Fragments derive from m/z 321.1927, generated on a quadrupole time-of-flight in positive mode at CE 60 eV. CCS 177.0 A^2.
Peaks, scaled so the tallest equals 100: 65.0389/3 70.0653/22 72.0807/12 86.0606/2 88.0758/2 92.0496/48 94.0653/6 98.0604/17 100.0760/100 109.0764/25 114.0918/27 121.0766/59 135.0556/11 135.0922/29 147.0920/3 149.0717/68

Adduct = [M+H]+
Formula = C16H24N4O3
Smiles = Cc1cccc(NC(=O)CN(C)C(C)C(=O)N2CCOCC2)n1
Name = 2-{methyl[1-(morpholin-4-yl)-1-oxopropan-2-yl]amino}-N-(6-methylpyridin-2-yl)acetamide
